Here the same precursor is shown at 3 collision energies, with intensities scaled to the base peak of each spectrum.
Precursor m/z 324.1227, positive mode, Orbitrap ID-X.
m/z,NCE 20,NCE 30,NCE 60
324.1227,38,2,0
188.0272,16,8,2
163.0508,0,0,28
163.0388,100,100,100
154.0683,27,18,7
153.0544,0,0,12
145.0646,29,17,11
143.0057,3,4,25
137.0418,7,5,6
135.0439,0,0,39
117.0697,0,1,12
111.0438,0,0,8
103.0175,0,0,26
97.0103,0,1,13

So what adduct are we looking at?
[M+H-H2O]+
Annotated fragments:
163.0388 C9H7O3+; 145.0646 C10H9O+; 135.0439 C8H7O2+; 117.0697 C9H9+; 103.0175 C7H3O+
Neutral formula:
C19H19NO5
Structural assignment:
COC(=O)c1ccc(C(=O)NCC2(O)CCOc3ccccc32)cc1
